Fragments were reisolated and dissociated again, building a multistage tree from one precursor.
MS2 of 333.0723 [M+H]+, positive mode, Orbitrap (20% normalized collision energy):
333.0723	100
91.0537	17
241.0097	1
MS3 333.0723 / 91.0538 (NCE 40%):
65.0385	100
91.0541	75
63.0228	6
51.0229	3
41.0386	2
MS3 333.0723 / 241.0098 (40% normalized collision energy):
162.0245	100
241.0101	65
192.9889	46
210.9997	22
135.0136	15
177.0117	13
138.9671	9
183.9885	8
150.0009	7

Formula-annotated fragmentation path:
C16H17N2O2S2+, minus C9H10N2O2S2 gives C7H7+
C16H17N2O2S2+, minus C7H8 gives C9H9N2O2S2+
{"formula": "C16H16N2O2S2", "smiles": "c1(N(C)Cc2ccccc2)nc2c(S(C)(=O)=O)cccc2s1"}
